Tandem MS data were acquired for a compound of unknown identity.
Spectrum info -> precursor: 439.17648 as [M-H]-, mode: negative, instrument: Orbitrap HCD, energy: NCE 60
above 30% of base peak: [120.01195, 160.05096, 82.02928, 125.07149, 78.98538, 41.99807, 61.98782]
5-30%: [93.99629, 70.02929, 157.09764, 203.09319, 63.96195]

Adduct [M-H]- -> M = 439.17648 + 1.0073 = 440.1838 Da
For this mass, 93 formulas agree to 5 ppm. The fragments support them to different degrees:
C13H29ClN10O3S +1.0 ppm, 100%
C18H28N6O5S -1.0 ppm, 100%
C12H29N10O4PS +1.4 ppm, 100%
Tie-break: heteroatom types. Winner C18H28N6O5S (-1.0 ppm, RDBE 8); runner-up C13H29ClN10O3S needs more element kinds.
Key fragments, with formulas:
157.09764 C7H13N2O2-, loss of C11H14N4O3S
125.07149 C6H9N2O-, loss of C12H18N4O4S
120.01195 C3H6NO2S-, loss of C15H21N5O3
93.99629 CH4NO2S-, loss of C17H23N5O3
82.02928 C4H4NO-, loss of C14H23N5O4S
78.98538 CH3O2S-, loss of C17H24N6O3
70.02929 C3H4NO-, loss of C15H23N5O4S
63.96195 O2S-, loss of C18H27N6O3
41.99807 CNO-, loss of C17H27N5O4S; cyanate
Taken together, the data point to COCCN1CCN(C(=O)Nc2ccc(N3CCN(S(C)(=O)=O)CC3)nc2)CC1=O (C18H28N6O5S).
